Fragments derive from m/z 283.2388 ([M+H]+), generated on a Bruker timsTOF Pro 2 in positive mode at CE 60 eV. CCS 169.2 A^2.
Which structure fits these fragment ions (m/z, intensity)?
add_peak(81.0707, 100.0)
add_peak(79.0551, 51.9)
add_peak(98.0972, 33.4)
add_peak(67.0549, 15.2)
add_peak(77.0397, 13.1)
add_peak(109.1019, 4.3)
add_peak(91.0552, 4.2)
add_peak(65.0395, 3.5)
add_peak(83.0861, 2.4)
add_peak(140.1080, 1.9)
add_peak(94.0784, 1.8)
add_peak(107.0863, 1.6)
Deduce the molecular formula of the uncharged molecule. C16H30N2O2. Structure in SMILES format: CC(=O)NC1CCC(NC2CCCCCC2CO)CC1. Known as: N-(4-{[2-(hydroxymethyl)cycloheptyl]amino}cyclohexyl)acetamide.
